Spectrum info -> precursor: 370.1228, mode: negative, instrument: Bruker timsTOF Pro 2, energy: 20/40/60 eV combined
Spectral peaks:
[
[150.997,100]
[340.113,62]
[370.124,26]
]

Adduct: [M-H]-
Formula: C19H21N3O3S
Smiles: COc1ccc2c(c1)C1(CC1)CN(C(=O)Nc1nc3c(s1)COCC3)C2
